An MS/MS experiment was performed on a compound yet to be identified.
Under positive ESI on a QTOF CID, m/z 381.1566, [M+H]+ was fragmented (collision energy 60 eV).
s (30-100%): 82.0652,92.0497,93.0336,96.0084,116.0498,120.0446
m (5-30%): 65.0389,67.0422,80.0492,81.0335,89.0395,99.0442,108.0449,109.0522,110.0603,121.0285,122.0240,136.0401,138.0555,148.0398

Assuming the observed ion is [M+H]+, M is 381.1566 - 1.0073 = 380.1493 Da.
Mass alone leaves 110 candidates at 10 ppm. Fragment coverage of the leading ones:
C13H20N10O2S +0.5 ppm, 100%
C17H21FN4O5 -0.7 ppm, 100%
C18H25N2O5P -2.1 ppm, 100%
C20H20N4O4 +2.3 ppm, 100%
Parsimony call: C20H20N4O4 (+2.3 ppm, RDBE 13) beats C13H20N10O2S, which covers the fragments equally but needs more heteroatom kinds.
Explaining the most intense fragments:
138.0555 C7H8NO2+, loss of C13H13N3O2
120.0446 C7H6NO+, loss of C13H15N3O3
116.0498 C8H6N+, loss of C12H15N3O4
96.0084 C4H2NO2+, loss of C16H19N3O2
93.0336 C6H5O+, loss of C14H16N4O3
92.0497 C6H6N+, loss of C14H15N3O4
82.0652 C5H8N+, loss of C15H13N3O4
The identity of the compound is N#Cc1ccc(CN2CCN(C(=O)c3ncoc3C3CCCO3)CC2=O)cc1, formula C20H20N4O4.
